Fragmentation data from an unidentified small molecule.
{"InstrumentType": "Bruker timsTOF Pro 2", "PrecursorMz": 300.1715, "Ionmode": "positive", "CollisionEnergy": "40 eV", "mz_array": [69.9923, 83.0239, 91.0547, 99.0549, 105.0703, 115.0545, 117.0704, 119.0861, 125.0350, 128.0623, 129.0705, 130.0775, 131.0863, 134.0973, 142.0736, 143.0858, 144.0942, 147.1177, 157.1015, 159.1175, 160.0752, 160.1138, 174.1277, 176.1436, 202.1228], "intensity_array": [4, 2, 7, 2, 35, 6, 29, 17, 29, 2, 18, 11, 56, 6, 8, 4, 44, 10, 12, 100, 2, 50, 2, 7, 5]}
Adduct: [M+H]+
Formula: C17H21N3O2
Smiles: Cc1cc(NC(=O)N2CCc3c(cccc3C(C)C)C2)no1
